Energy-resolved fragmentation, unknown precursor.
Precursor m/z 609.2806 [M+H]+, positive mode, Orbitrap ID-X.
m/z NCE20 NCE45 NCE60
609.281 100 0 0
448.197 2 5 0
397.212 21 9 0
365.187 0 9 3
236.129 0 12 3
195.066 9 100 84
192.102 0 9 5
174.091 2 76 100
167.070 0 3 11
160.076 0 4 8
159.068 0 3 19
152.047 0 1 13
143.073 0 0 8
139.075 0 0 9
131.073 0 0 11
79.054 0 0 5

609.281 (C33H41N2O9+) dominates at low energy and 174.091 (C11H12NO+) at high energy.
Which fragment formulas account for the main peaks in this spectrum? 397.212 C23H29N2O4+, 236.129 C13H18NO3+, 195.066 C10H11O4+, 174.091 C11H12NO+, 167.070 C9H11O3+, 159.068 C10H9NO+, 152.047 C8H8O3+, 131.073 C9H9N+. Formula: C33H40N2O9. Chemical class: Yohimbine alkaloids. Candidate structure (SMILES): COC(=O)C1C2CC3c4[nH]c5cc(OC)ccc5c4CCN3CC2CC(OC(=O)c2cc(OC)c(OC)c(OC)c2)C1OC. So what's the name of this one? reserpine. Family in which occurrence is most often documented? Apocynaceae.
